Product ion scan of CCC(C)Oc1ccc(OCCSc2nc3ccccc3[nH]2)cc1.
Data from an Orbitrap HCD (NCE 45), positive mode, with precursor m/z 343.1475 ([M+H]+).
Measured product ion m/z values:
[peak 57.070 2 C4H9+; peak 79.054 4 C6H7+; peak 81.033 4 C5H5O+; peak 81.070 38 C6H9+; peak 91.054 4 C7H7+; peak 109.028 98 C6H5O2+; peak 109.065 18 C7H9O+; peak 119.060 5 C7H7N2+; peak 137.059 39 C8H9O2+; peak 149.017 100 C7H5N2S+; peak 150.024 35 C7H6N2S+; peak 151.032 66 C7H7N2S+; peak 177.048 61 C9H9N2S+; peak 343.145 2 C19H23N2O2S+]
